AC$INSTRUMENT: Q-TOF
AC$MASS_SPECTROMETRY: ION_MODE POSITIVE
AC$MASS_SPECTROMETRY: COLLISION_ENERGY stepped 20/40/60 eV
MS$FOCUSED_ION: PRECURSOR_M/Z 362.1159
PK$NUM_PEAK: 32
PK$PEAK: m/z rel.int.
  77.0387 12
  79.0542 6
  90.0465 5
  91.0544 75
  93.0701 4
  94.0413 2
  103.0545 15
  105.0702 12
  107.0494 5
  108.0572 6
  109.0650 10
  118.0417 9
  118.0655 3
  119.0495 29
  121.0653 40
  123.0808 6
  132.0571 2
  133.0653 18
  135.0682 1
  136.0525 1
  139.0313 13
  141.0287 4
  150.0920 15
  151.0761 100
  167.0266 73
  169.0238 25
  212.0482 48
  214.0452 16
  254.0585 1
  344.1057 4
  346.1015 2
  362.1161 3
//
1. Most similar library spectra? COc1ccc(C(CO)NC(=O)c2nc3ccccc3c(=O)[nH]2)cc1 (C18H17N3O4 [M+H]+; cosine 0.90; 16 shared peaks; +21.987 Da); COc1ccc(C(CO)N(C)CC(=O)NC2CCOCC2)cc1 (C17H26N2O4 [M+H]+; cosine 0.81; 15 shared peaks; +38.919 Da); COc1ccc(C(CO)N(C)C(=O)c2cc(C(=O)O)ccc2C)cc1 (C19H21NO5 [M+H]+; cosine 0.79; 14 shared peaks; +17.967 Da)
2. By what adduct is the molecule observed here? [M+H]+
3. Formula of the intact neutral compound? C19H20ClNO4
4. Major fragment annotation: 212.0482 C10H11ClNO2+, 167.0266 C9H8ClO+, 151.0761 C9H11O2+, 121.0653 C8H9O+, 91.0544 C7H7+
5. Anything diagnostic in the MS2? 91.0544 = benzyl/tropylium, 77.0387 = phenyl
6. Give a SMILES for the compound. COc1ccccc1C(CO)NC(=O)Cc1cc(Cl)cc2c1OCC2
